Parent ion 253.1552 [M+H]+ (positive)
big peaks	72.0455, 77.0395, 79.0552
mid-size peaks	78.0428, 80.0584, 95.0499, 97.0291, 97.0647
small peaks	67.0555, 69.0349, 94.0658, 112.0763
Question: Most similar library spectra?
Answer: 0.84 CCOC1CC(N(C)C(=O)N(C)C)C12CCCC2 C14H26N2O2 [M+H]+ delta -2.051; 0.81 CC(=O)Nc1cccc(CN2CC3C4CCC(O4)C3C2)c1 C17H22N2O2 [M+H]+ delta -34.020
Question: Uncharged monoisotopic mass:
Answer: 252.1474
Question: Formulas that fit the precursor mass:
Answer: C13H20N2O3 (+2.1 ppm), C8H21ClN6O (+5.5 ppm), C11H17FN6 (-7.7 ppm), C13H23ClF2 (+9.1 ppm); 10 CHNOPSFCl formulas within 10 ppm
Question: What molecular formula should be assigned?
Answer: C13H20N2O3
Question: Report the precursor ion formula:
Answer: C13H21N2O3+
Question: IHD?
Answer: 5
Question: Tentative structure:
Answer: CN(C)C(=O)C1(C(=O)NC2CC3CCC2O3)CC1
Question: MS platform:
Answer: Bruker timsTOF Pro 2
Question: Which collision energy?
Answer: 60 eV
Question: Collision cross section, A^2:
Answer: 159.5
